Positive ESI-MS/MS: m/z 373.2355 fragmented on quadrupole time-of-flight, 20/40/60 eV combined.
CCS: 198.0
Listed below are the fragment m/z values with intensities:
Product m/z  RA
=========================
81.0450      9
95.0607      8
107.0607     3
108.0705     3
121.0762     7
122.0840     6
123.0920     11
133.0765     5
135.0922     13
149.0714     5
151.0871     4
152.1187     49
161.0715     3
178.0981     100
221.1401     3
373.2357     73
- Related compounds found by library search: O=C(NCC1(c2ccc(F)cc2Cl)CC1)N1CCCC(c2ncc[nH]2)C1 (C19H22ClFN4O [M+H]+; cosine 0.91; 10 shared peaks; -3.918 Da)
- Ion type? [M+H]+
- Formula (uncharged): C19H28N6O2
- What's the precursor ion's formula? C19H29N6O2+
- Which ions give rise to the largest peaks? 178.0981 C9H12N3O+; 152.1187 C8H14N3+; 135.0922 C8H11N2+; 123.0920 C7H11N2+; 81.0450 C4H5N2+
- Neutral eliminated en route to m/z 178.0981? C10H17N3O
- Which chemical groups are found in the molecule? urea; piperidine; imidazole
- SMILES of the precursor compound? c1cnc(C2CCCN(C(=O)NC(C)c3nc(C4CCCCC4)no3)C2)[nH]1
